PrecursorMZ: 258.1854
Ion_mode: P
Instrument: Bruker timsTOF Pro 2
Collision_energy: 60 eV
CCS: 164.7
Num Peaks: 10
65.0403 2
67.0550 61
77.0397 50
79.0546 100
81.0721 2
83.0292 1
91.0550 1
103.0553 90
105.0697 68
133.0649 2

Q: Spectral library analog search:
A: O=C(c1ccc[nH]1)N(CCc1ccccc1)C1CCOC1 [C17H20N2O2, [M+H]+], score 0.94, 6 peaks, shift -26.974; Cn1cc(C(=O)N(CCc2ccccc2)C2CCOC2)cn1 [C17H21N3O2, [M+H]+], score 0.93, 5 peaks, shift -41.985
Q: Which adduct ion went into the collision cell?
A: [M+H-NH3]+
Q: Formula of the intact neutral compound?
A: C17H26N2O
Q: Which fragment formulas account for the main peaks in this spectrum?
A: 105.0697 C8H9+, 103.0553 C8H7+, 79.0546 C6H7+, 77.0397 C6H5+, 67.0550 C5H7+
Q: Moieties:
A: amide, primary amine, benzene ring
Q: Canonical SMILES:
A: CCc1ccccc1C(=O)NCC1CCC(CN)CC1
